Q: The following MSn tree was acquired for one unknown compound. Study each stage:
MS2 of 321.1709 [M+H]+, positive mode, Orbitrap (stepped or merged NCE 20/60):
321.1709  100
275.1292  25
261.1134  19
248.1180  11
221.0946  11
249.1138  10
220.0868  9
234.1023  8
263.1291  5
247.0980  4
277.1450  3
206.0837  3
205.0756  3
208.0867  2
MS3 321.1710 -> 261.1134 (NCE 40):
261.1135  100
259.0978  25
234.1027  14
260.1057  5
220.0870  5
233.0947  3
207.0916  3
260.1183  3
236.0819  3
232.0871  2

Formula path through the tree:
C19H21N4O+ -(C3H8O)-> C16H13N4+
Elemental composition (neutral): C19H20N4O. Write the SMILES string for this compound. c1(N2CCOCC2)cc2ccccc2c(-c2ccc(NC)nc2)n1.
